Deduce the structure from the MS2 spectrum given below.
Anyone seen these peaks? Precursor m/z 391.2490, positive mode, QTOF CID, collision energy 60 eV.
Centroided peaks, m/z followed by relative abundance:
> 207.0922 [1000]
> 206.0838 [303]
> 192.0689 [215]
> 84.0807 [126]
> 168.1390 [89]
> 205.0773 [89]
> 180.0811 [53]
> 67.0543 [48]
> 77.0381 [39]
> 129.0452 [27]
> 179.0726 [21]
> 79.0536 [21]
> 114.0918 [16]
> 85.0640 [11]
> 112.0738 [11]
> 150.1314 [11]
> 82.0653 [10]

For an [M+H]+ ion, the uncharged species has mass 391.2490 - 1.0073 = 390.2417 Da.
Got 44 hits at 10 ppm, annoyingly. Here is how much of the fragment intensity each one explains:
C24H30N4O -0.6 ppm, 95%
C16H34N6O3S +1.1 ppm, 45%
C17H27FN10 +3.3 ppm, 41%
Formula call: C24H30N4O | -0.6 ppm | RDBE 12
Assign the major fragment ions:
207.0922 C14H11N2+, loss of C10H20N2O
206.0838 C14H10N2+, loss of C10H21N2O
192.0689 C13H8N2+, loss of C11H23N2O
168.1390 C10H18NO+, loss of C14H13N3
84.0807 C5H10N+, loss of C19H21N3O; tetrahydropyridinium (piperidine type)
The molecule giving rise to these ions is OC1CCCC1N1CCC(NCc2ccc(-n3cnc4ccccc43)cc2)CC1 (C24H30N4O).
